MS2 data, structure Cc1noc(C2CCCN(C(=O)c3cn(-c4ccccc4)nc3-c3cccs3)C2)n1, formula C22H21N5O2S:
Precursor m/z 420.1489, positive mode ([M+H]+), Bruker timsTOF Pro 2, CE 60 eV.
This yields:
253.0435 1.00
225.0483 0.10
224.0408 0.05
197.0424 0.46
193.0759 0.04
192.0687 0.06
181.0762 0.03
150.0012 0.27
122.0065 0.20
116.0499 0.09
104.0501 0.57
77.0393 0.33
CCS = 201.6
